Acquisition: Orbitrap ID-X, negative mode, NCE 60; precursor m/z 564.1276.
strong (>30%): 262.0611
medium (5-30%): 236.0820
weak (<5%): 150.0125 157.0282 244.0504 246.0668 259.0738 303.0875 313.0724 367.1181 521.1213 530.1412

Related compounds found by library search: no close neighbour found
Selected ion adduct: [M-H]-
Possible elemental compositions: C20H32Cl2F6NO4P (-0.3 ppm), C29H23N7O2S2 (-1.0 ppm), C30H25F2NO6S (-3.9 ppm), C17H35ClF2NO11PS (+4.2 ppm); 335 CHNOPSFCl formulas within 5 ppm
MolecularFormula: C29H23N7O2S2
rdbe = 22
Structure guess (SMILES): c1cc(C(=O)c2ccccc2)cc2[nH]c(NC(=O)c3csc(C4CCN(c5ncnc6ccsc56)CC4)n3)nc12
